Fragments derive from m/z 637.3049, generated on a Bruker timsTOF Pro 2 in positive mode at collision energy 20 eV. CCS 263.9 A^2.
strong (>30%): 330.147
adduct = [2M+Na]+
neutral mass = 307.1572
formula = C20H21NO2
precursor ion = C40H42N2NaO4+
